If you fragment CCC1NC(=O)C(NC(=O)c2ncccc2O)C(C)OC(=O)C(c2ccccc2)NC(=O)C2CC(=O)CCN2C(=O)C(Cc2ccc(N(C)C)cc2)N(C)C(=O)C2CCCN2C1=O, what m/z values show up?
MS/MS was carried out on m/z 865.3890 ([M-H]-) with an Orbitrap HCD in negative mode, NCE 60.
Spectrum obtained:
MINOR: [66.034 [C4H4N-],119.025 [C6H3N2O-],123.032 [C6H5NO2-],127.087,133.040,150.056,158.061,159.056,161.072,186.056,198.103]
INTERMEDIATE: [81.034,122.025 [C6H4NO2-],137.035 [C6H5N2O2-]]
DOMINANT: [94.029 [C5H4NO-],177.067]
